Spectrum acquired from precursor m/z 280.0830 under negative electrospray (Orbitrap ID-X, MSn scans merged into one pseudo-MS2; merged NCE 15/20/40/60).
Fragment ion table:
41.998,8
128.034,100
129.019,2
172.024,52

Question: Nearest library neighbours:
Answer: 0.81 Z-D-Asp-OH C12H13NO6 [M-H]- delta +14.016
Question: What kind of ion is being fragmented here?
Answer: [M-H]-
Question: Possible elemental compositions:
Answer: C13H15NO6 (+1.2 ppm), C11H15ClF3N3 (-1.4 ppm), C10H16FNO7 (-2.9 ppm), C14H11N5O2 (-3.6 ppm); 11 CHNOPSFCl formulas within 5 ppm
Question: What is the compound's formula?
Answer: C13H15NO6
Question: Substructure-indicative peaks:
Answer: 41.998 = cyanate
Question: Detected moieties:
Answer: carboxylic acid, carbamate, benzene ring
Question: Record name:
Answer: N-[(Benzyloxy)carbonyl]glutamic acid
Question: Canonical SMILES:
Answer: O=C(O)CCC(NC(=O)OCc1ccccc1)C(=O)O
